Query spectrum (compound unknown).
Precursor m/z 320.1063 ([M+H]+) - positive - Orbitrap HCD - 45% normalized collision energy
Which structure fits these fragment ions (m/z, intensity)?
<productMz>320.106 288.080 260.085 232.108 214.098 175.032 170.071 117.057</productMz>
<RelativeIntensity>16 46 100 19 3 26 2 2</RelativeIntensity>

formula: C15H17N3O3S
smiles: COC(=O)CSc1nc(N2CCOCC2)c2ccccc2n1
